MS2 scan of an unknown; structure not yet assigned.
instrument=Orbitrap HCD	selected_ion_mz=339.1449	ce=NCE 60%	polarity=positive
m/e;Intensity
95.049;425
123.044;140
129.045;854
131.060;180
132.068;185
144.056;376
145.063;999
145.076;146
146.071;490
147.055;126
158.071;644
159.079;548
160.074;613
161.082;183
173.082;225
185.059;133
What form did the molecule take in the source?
[M+H]+
Molecule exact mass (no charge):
338.1379
Formula, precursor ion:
C18H19N4O3+
Interpreted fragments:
158.071 C9H8N3+; 145.063 C8H7N3+; 129.045 C8H5N2+
Looking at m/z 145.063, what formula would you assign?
C8H7N3+
Q: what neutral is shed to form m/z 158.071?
C9H11NO3
Top-ranked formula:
C18H18N4O3
RDBE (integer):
12
What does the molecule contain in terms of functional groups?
amide; benzene ring
Give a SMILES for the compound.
O=C(COc1ccccc1OCC)NN=C1N=C(N)c2ccccc21
